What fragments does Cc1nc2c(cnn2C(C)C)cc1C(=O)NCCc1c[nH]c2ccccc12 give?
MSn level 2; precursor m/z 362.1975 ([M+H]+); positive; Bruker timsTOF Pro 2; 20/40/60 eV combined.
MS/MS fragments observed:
BEGIN PEAKS
mz:160.051 | intensity:100 | id:C8H6N3O+
mz:362.198 | intensity:87 | id:C21H24N5O+
mz:132.056 | intensity:57 | id:C7H6N3+
mz:202.098 | intensity:51 | id:C11H12N3O+
mz:144.082 | intensity:21 | id:C10H10N+
mz:105.045 | intensity:13
mz:162.067 | intensity:11 | id:C8H8N3O+
mz:320.150 | intensity:8 | id:C18H18N5O+
mz:177.077 | intensity:3 | id:C8H9N4O+
mz:143.073 | intensity:3 | id:C10H9N+
mz:117.071 | intensity:3
mz:78.034 | intensity:2
mz:189.078 | intensity:2 | id:C9H9N4O+
mz:159.092 | intensity:2 | id:C10H11N2+
END PEAKS
Collision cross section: 187.0
